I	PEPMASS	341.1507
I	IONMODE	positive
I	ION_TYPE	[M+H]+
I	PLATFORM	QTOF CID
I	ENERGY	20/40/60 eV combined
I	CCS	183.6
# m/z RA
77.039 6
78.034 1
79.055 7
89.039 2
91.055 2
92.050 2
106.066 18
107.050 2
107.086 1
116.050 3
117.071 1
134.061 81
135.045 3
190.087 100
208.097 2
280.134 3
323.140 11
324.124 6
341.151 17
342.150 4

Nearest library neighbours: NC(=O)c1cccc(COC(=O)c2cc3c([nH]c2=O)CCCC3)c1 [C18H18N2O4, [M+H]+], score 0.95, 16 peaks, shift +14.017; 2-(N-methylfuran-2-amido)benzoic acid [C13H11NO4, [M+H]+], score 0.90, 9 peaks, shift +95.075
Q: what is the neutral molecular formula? C19H20N2O4
Output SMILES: NC(=O)c1cccc(COC(=O)c2cc3c([nH]c2=O)CCCCC3)c1
